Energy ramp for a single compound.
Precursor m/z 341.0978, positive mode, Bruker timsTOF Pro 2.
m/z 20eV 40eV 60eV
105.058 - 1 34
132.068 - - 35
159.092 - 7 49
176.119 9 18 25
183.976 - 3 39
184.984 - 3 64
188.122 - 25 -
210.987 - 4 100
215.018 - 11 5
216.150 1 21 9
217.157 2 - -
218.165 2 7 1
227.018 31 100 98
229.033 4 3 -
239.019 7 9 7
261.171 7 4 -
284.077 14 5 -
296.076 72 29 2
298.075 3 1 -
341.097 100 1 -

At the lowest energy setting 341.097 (C14H22BrN4O+) is the base peak; at the highest, 210.987 (C8H8BrN2+) is.
adduct: [M+H]+
formula: C14H21BrN4O
smiles: CCC(C(N)=O)N1CCc2c(Br)cnc(N(C)C)c2C1
